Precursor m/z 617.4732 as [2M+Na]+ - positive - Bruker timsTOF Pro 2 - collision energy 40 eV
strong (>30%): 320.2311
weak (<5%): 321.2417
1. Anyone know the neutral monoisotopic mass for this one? 297.2416
2. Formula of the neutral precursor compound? C16H31N3O2
3. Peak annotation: 320.2311 C16H31N3NaO2+
